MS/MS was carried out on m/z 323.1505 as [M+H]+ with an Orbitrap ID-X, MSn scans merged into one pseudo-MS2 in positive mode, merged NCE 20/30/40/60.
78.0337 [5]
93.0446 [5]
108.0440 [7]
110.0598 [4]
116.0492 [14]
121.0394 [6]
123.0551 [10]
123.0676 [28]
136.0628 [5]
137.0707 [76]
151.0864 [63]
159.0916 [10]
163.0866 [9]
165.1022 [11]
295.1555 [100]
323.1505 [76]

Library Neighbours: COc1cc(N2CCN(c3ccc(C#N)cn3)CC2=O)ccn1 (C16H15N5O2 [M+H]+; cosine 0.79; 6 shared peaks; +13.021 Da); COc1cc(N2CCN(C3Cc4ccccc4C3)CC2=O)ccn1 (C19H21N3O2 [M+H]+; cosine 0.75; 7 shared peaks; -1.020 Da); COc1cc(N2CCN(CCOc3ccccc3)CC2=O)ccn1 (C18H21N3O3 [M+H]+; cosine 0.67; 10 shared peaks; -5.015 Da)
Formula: C18H18N4O2
Precursor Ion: C18H19N4O2+
Rdbe: 12
Smiles: O(C)c1cc(N2CCN(Cc3cccc(C#N)c3)CC2=O)ccn1
